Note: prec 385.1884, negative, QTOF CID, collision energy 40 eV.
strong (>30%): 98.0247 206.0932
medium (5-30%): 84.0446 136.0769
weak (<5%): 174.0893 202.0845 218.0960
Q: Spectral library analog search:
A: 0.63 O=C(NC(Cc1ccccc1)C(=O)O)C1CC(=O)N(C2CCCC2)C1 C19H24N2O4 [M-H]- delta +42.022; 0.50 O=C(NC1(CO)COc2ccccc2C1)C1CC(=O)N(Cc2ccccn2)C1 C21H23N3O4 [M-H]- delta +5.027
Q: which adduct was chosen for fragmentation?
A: [M+HCOO]-
Q: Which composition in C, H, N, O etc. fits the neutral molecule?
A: C19H24N4O2
Q: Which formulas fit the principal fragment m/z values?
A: 206.0932 C10H12N3O2-, 98.0247 C4H4NO2-, 84.0446 C4H6NO-
Q: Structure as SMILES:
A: CCn1cc(CNC(=O)C2CC(=O)N(Cc3ccc(C)cc3)C2)cn1
